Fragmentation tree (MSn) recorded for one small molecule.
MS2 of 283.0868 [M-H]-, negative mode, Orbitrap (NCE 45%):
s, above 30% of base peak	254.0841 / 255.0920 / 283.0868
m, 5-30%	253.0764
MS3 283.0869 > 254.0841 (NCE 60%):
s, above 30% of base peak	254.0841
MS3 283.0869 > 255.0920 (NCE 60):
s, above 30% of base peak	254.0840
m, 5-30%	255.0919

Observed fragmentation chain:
C19H11N2O- -(CHO)-> C18H10N2-
C19H11N2O- -(CO)-> C18H11N2-
FORMULA	C19H12N2O
SMILES	O=Cc1c2[nH]c3ccccc3c2cc2[nH]c3ccccc3c12
NAME	FICZ
